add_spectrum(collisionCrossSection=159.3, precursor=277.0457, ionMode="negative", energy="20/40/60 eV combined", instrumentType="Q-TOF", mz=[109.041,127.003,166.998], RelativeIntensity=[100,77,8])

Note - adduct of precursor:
[M-H]-
What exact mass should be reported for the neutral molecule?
278.0525
Candidate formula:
C13H11FN2O2S
Which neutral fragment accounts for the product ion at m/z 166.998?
C5H6N2O
Compound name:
2-[(4-fluorophenyl)sulfanyl]-N-(3-hydroxypyridin-2-yl)acetamide
Deduced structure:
O=C(CSc1ccc(F)cc1)Nc1ncccc1O
